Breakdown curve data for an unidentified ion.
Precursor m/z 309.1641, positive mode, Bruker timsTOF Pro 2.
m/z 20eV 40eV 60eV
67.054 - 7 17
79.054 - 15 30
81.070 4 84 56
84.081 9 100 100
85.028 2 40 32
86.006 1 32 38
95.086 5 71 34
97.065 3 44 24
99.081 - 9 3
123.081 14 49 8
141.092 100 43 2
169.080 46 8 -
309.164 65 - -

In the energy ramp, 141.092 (C8H13O2+) starts as the base peak and 84.081 (C5H10N+) ends as it.
Q: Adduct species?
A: [M+H]+
Q: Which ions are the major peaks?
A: 169.080 C8H13N2S+, 141.092 C8H13O2+, 123.081 C8H11O+, 97.065 C6H9O+, 95.086 C7H11+, 86.006 C3H4NS+, 85.028 C4H5O2+, 84.081 C5H10N+
Q: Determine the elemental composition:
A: C16H24N2O2S
Q: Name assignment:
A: 3-(oxan-2-yl)-1-[2-(1,3-thiazol-2-yl)piperidin-1-yl]propan-1-one
Q: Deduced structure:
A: O=C(CCC1CCCCO1)N1CCCCC1c1nccs1
